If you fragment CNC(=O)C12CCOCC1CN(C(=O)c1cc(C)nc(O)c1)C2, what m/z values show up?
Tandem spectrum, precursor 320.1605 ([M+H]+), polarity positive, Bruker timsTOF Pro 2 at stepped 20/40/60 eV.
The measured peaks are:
80.0506: 3
108.0454: 25
126.0923: 11
136.0403: 36
167.1187: 31
177.0666: 2
243.1136: 3
261.1243: 24
320.1609: 100
Collision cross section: 180.0
